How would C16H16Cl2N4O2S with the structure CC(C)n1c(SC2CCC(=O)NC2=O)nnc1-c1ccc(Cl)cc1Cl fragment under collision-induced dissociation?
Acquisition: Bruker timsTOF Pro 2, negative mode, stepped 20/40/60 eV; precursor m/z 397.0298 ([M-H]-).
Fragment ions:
70.9961 4
83.0616 21
98.9908 33
114.0022 11
141.9969 100
243.9491 4
246.9960 2
285.9985 10
311.9769 8
397.0305 83
Collision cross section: 189.4
